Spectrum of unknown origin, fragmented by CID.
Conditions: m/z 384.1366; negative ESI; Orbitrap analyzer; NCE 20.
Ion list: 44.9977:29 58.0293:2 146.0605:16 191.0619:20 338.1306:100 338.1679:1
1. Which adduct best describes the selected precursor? [M+HCOO]-
2. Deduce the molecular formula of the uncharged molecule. C19H18FN3O2
3. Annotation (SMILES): Cn1cc(C(=O)NC(CC(N)=O)c2ccccc2)c2cc(F)ccc21
